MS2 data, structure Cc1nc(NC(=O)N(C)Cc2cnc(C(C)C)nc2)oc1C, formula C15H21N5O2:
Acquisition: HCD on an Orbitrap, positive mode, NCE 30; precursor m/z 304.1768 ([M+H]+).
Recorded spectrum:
Dominant (> 30 %) | 135.0918 [C8H11N2+], 137.1075 [C8H13N2+], 139.0503 [C6H7N2O2+], 166.1342 [C9H16N3+]
Intermediate (5–30 %) | 68.0495 [C4H6N+], 94.0652, 108.0809, 118.0652 [C8H8N+], 120.0684 [C7H8N2+], 247.1559
Minor (≤ 5 %) | 97.0761 [C5H9N2+], 113.0710 [C5H9N2O+], 178.0979 [C9H12N3O+], 204.1499, 304.1774 [C15H22N5O2+]
